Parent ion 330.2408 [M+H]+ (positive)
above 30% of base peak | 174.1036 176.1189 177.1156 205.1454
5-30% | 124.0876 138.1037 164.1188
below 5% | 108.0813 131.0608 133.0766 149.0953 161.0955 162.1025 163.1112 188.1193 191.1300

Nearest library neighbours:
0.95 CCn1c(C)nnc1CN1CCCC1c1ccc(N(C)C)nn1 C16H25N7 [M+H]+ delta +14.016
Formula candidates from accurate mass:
C17H27N7 (+2.2 ppm), C11H29F2N7O2 (-4.7 ppm), C21H31NO2 (-5.9 ppm); 10 CHNOPSFCl formulas within 10 ppm
What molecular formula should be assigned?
C17H27N7
Formula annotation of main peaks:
205.1454 C11H17N4+, 177.1156 C9H13N4+, 176.1189 C10H14N3+, 174.1036 C10H12N3+, 164.1188 C9H14N3+, 138.1037 C7H12N3+, 133.0766 C8H9N2+, 124.0876 C6H10N3+
Neutral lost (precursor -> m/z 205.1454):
C6H11N3
Inferred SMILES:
CC(C)c1nnc(CN2CCCC2c2ccc(N(C)C)nn2)n1C
Instrument:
Bruker timsTOF Pro 2
Energy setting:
40 eV
Collision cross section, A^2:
184.5
